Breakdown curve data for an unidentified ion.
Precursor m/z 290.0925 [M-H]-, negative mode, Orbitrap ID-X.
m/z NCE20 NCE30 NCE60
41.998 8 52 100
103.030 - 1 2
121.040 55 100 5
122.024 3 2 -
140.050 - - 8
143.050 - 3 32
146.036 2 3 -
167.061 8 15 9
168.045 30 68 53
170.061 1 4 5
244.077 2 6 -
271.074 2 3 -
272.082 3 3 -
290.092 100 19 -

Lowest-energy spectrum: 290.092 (C17H12N3O2-) on top. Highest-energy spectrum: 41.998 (CNO-) on top.
- Main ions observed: 168.045 C11H6NO-; 167.061 C11H7N2-; 143.050 C10H7O-; 121.040 C6H5N2O-; 41.998 CNO-
- Top-ranked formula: C17H13N3O2
- Which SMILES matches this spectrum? O=C(NN=Cc1c(O)ccc2ccccc12)c1ccncc1
